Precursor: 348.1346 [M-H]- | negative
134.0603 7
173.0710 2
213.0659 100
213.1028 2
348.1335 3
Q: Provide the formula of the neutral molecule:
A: C20H19N3O3
Q: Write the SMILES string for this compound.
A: CCc1nc(OCC(=O)Nc2cccc(C(C)=O)c2)c2ccccc2n1
Q: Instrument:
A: Orbitrap ID-X
Q: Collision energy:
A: NCE 20%
